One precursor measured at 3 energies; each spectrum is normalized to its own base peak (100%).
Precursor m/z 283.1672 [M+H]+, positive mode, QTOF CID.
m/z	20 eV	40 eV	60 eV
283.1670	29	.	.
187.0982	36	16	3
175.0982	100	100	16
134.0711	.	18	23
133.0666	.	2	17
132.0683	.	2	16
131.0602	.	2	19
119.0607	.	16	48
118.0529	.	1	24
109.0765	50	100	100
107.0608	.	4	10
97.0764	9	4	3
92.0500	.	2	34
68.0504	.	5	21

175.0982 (C9H11N4+) is most intense at low collision energy but is overtaken by 109.0765 (C6H9N2+) at high collision energy.
Product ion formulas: 187.0982 C10H11N4+; 175.0982 C9H11N4+; 109.0765 C6H9N2+; 107.0608 C6H7N2+; 92.0500 C6H6N+
Formula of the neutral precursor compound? C15H18N6
Enter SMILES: Cc1n[nH]c(C)c1CNc1cccc(-c2ncn(C)n2)c1
